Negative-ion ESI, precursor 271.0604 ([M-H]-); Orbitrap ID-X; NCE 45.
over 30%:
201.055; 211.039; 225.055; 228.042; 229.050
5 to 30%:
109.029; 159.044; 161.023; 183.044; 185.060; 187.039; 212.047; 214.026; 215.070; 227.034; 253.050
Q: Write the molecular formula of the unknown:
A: C15H12O5
Q: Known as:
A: Protosappanin A
Q: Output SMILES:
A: O=C1COc2cc(O)ccc2-c2cc(O)c(O)cc2C1
Q: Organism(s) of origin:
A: Biancaea sappan, Biancaea decapetala
